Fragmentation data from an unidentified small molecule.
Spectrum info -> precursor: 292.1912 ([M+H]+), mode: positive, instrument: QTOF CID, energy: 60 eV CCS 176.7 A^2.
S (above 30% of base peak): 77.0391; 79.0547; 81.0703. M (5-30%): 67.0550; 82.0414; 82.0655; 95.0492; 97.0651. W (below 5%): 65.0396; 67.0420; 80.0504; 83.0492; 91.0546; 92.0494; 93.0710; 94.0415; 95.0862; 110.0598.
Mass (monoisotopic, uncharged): 291.1834. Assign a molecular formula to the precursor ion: C17H26NO3+. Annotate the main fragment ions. 97.0651 C6H9O+, 95.0492 C6H7O+, 81.0703 C6H9+, 79.0547 C6H7+, 77.0391 C6H5+. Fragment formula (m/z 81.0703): C6H9+. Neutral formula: C17H25NO3. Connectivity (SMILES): COC(=O)C12CC(C(=O)NC(C3CCC3)C3CCC3)(C1)C2. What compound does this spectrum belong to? methyl 3-[(dicyclobutylmethyl)carbamoyl]bicyclo[1.1.1]pentane-1-carboxylate.
